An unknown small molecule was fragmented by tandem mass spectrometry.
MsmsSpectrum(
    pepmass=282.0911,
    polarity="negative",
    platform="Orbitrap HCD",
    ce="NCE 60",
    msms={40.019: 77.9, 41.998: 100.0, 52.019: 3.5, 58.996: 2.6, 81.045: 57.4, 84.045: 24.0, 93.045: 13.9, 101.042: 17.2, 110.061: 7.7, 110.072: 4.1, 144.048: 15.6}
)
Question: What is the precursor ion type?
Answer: [M-H]-
Question: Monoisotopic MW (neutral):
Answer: 283.0991
Question: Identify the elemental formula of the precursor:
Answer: C12H16N3O3S-
Question: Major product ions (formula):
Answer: 101.042 C5H9S-; 84.045 C4H6NO-; 81.045 C4H5N2-; 41.998 CNO-; 40.019 C2H2N-
Question: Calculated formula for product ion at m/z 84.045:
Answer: C4H6NO-
Question: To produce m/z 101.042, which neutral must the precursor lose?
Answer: C7H7N3O3
Question: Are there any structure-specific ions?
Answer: 41.998 = cyanate
Question: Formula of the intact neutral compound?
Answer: C12H17N3O3S
Question: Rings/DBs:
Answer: 6
Question: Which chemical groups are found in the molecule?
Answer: carboxylic acid, amide, thioether, pyrazole
Question: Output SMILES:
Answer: O=C(O)c1cc(CCNC(=O)C2CCSCC2)[nH]n1
